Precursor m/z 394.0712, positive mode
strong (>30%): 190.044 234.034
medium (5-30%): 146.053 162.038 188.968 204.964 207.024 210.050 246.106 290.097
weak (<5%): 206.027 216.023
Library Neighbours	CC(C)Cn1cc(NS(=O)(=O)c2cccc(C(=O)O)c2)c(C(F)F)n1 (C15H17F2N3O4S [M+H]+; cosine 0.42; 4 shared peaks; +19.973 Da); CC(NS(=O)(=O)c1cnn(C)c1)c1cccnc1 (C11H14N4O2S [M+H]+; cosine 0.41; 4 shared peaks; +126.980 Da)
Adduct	[M+H]+
Formula	C14H17F2N3O4S2
Smiles	Cc1cc(S(=O)(=O)Nc2cn(CC(C)C)nc2C(F)F)sc1C(=O)O
Instrument	Bruker timsTOF Pro 2
Collision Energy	40 eV
Ccs	187.9
